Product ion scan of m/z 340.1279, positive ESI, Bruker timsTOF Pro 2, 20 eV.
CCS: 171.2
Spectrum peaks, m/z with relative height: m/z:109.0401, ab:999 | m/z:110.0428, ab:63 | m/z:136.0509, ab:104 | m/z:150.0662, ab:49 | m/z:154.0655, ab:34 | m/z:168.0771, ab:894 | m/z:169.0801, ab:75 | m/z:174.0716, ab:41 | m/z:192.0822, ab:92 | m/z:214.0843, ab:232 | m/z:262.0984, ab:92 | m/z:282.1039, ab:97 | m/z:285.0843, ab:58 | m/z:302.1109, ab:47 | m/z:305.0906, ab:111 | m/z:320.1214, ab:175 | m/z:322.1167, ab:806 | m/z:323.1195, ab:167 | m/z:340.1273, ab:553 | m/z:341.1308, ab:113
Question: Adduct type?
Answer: [M+H]+
Question: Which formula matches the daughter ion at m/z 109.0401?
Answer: C5H5N2O+
Question: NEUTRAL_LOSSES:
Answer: H2O (water) to 322.1167
Question: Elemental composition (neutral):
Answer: C16H16F3N3O2
Question: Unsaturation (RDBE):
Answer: 9
Question: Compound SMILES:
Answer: Cc1cc(C(=O)N2CC(O)CC2c2ccccc2C(F)(F)F)[nH]n1
